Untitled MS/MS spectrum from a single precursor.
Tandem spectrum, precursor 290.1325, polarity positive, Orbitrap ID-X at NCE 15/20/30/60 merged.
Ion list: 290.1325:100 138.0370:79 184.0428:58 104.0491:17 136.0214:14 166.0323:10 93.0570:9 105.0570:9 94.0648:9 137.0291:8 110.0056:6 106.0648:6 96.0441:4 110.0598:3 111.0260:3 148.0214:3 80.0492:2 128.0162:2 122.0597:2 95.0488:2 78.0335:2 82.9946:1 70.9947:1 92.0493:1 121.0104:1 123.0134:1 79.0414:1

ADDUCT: [M+H]+
NEUTRAL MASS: 289.1249
PRECURSOR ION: C15H20N3OS+
FRAGMENTS: 166.0323 C8H8NOS+; 138.0370 C7H8NS+; 136.0214 C7H6NS+; 104.0491 C7H6N+; 93.0570 C6H7N+
FORMULA: C15H19N3OS
RDBE: 8
GROUPS: amide; nitrile; thioether; pyridine; piperidine
SMILES: CCSc1cccnc1C(=O)N1CCC(C)(C#N)CC1
